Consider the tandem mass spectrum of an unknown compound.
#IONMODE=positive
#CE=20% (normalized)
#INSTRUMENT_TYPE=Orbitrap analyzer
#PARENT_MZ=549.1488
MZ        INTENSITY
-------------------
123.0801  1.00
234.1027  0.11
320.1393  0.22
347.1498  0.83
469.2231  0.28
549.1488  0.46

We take [M+H]+, so the intact neutral weighs 549.1488 - 1.0073 = 548.1415 Da.
The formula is C28H29BrN4O3 (-1.4 ppm, RDBE 16).
Identify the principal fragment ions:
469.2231 C28H29N4O3+, loss of hydrogen bromide (BrH)
320.1393 C19H18N3O2+, loss of C9H12BrNO
234.1027 C15H12N3+, loss of C13H18BrNO3
Matched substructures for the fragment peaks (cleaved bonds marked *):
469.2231 *C1=C(NC(Cc2ccc(Nc3nccc4ccncc34)cc2)C(=O)OCC)C2(CCCCC2)C1=O
320.1393 *C(Cc1ccc(Nc2nccc3ccncc23)cc1)C(=O)OCC
234.1027 *Cc1ccc(Nc2nccc3ccncc23)cc1
Verdict: Zaurategrast ethyl ester, formula C28H29BrN4O3, SMILES c1cc(Nc2nccc3ccncc23)ccc1CC(NC1=C(Br)C(=O)C12CCCCC2)C(=O)OCC.
